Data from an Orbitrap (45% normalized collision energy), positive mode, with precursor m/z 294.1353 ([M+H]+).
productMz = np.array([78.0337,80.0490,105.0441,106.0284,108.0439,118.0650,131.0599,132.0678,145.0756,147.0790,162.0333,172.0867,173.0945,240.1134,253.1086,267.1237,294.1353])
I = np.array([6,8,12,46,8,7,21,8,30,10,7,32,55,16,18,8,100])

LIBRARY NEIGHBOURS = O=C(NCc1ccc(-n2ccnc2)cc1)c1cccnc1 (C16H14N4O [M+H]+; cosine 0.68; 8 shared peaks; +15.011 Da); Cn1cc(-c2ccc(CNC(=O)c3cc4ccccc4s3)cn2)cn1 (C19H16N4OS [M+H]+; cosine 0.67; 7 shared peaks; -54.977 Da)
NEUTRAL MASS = 293.1277
CANDIDATE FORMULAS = C8H17ClFN9 (+0.3 ppm), C10H20ClF4N3 (-0.6 ppm), C13H24FNOS2 (-1.1 ppm), C16H15N5O (+1.2 ppm); 10 CHNOPSFCl formulas within 5 ppm
FORMULA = C16H15N5O
PRECURSOR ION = C16H16N5O+
FRAGMENTS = 173.0945 C10H11N3+, 172.0867 C10H10N3+, 106.0284 C6H4NO+, 105.0441 C6H5N2+, 80.0490 C5H6N+
RDBE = 12
GROUPS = amide, pyridine, imidazole
SMILES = Cc1nccn1-c1ccc(CNC(=O)c2cccnc2)cn1
